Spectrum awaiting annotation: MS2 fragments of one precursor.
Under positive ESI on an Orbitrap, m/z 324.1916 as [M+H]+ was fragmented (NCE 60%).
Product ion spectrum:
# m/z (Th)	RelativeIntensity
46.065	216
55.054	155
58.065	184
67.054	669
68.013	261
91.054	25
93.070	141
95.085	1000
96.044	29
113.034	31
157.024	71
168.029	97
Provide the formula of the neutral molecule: C16H25N3O4
What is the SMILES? CCOC(=O)c1cc(C(=O)NCC2(CN(C)C)CCCC2)on1
